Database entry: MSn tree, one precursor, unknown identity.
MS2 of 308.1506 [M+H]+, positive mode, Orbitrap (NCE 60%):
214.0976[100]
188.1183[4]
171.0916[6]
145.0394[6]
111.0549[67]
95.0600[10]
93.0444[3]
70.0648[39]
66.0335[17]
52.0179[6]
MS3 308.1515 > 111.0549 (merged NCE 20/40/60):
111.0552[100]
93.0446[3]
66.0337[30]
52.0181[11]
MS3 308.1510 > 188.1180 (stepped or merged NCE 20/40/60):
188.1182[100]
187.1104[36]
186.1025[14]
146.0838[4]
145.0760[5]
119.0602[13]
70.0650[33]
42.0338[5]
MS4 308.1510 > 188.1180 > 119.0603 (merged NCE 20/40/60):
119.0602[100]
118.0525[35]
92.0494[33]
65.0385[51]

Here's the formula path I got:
C17H18N5O+ -(C6H4N2O)-> C11H14N3+
Formula: C17H17N5O
Smiles: Cc1cnc(C(=O)Nc2cccc(-c3nc(C)c(C)[nH]3)c2)cn1
